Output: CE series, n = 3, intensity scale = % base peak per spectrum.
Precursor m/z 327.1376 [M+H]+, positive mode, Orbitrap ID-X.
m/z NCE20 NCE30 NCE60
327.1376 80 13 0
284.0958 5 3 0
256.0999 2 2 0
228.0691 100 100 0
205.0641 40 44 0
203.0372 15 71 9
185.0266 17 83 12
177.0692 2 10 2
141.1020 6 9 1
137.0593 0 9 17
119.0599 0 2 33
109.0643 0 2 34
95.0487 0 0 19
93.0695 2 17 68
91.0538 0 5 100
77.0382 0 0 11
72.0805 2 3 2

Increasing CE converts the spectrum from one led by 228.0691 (C10H14NO3S+) to one led by 91.0538 (C7H7+).
Annotate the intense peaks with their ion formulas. 228.0691 C10H14NO3S+; 205.0641 C7H13N2O3S+; 185.0266 C8H9O3S+; 177.0692 C6H13N2O2S+; 109.0643 C7H9O+; 95.0487 C6H7O+; 93.0695 C7H9+; 91.0538 C7H7+
Q: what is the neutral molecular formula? C15H22N2O4S
Candidate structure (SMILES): COc1ccc(C)cc1S(=O)(=O)N(C)CC(=O)N1CCCC1
